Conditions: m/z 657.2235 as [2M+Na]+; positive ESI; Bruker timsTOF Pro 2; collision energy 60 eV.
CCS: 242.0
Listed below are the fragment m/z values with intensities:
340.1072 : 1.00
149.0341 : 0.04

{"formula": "C16H16FN3O3", "fragments": "340.1072 C16H16FN3NaO3+; 149.0341 C7H5N2O2+", "rdbe": "10", "groups": "amide; lactam; benzene ring; aryl fluoride", "smiles": "Cc1ocnc1C(=O)NC1CCCN(c2ccccc2F)C1=O"}
